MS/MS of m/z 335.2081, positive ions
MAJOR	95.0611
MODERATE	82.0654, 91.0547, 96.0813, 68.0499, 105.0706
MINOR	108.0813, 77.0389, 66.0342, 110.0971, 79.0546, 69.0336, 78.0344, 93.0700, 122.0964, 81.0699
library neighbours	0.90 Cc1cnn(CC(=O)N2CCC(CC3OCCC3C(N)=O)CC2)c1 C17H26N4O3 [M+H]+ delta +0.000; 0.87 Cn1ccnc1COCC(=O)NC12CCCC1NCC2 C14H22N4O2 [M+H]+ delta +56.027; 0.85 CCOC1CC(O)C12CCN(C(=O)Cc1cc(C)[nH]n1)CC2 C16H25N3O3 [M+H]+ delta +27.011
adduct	[M+H]+
formula	C17H26N4O3
precursor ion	C17H27N4O3+
fragments	95.0611 C5H7N2+; 91.0547 C7H7+; 82.0654 C5H8N+
groups	amide; piperidine; pyrazole
smiles	c1cc(C)n(CC(=O)N2CCC(CC3OCCC3C(N)=O)CC2)n1
instrument	Bruker timsTOF Pro 2
collision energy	60 eV
ccs	173.8
